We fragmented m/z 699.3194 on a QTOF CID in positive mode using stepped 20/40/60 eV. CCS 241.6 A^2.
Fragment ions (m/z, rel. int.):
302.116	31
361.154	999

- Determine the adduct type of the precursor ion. [2M+Na]+
- What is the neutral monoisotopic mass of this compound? 338.1642
- What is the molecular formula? C17H23FN2O4
